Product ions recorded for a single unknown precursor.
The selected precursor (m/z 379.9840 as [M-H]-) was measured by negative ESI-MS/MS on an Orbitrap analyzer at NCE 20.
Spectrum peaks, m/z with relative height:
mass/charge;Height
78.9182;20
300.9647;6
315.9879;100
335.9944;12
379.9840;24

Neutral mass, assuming [M-H]-: 379.9840 + 1.0073 = 380.9913 Da.
Allowing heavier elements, C15H10BrF2N3O2 fits at -3.1 ppm (RDBE 11).
Proposed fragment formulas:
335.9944 C14H9BrF2N3-, loss of carbon dioxide (CO2)
315.9879 C14H8BrFN3-, loss of CHFO2
78.9182 Br-, loss of C15H9F2N3O2; bromide
Substructure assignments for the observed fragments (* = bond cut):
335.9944 *c1cc2c(ncn2C)c(F)c1Nc1ccc(Br)cc1F
Structure: Cn1cnc2c(F)c(Nc3ccc(Br)cc3F)c(C(=O)O)cc21 (C15H10BrF2N3O2).
